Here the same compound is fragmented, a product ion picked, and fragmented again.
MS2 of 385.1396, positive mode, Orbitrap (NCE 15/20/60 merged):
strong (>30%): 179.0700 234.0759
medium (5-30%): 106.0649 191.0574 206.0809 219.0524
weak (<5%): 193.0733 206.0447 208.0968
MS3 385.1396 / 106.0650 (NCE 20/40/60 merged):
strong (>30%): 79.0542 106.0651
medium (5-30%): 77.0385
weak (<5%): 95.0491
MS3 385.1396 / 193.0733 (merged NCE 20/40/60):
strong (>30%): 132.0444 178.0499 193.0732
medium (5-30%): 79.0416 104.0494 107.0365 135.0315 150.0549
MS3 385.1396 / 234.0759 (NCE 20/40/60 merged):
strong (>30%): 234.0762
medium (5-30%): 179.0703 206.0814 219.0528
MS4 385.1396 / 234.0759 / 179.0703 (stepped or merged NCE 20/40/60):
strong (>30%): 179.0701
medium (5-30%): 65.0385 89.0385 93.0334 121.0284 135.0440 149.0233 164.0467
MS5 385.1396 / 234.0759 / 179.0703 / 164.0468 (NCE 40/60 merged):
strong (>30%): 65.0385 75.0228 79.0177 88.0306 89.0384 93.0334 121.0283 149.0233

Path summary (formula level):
C20H21N2O6+, minus C13H13NO6 gives C7H8N+
C20H21N2O6+, minus C10H10NO3 gives C10H11NO3+
C20H21N2O6+, minus C8H9NO2 gives C12H12NO4+, minus C2HNO gives C10H11O3+, minus CH3 gives C9H8O3+
{"adduct": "[M+H]+", "formula": "C20H20N2O6", "smiles": "COc1cc2cc(C(=O)NC(C(=O)O)c3ccccc3)[nH]c2c(OC)c1OC"}
